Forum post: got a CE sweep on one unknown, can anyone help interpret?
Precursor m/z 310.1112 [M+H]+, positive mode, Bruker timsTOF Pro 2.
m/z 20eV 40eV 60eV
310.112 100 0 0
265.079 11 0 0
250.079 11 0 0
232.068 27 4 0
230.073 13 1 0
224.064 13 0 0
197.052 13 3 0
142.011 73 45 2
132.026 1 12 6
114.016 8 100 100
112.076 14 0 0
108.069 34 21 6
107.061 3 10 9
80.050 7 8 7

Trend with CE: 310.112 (C13H14F2N5O2+) dominant early, 114.016 (C5H2F2N+) dominant late.
fragments: 197.052 C9H7F2N2O+; 142.011 C6H2F2NO+; 114.016 C5H2F2N+; 112.076 C6H10NO+
formula: C13H13F2N5O2
smiles: COC1CN(C(=O)c2ncc(F)cc2F)CC1c1c[nH]nn1
